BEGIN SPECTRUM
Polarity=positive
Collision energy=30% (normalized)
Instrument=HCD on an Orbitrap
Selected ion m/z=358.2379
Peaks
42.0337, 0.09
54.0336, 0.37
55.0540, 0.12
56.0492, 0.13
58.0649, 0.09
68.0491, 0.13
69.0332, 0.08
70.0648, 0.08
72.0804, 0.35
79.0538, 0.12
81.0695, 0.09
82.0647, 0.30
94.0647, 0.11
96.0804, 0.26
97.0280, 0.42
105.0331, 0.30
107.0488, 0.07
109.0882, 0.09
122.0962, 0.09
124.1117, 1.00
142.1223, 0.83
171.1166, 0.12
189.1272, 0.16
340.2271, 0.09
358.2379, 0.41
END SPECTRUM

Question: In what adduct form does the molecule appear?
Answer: [M+H]+
Question: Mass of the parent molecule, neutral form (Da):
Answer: 357.2304
Question: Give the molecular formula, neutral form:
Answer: C22H31NO3
Question: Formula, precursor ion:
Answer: C22H32NO3+
Question: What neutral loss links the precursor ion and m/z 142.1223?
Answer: C14H16O2
Question: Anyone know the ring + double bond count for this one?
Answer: 8
Question: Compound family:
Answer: Benzene and substituted derivatives
Question: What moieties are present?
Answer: ester, alcohol, tertiary amine, benzene ring, alkyne
Question: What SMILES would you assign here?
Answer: CCN(CC)CC#CCOC(=O)C(O)(c1ccccc1)C1CCCCC1
Question: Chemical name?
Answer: oxybutynin
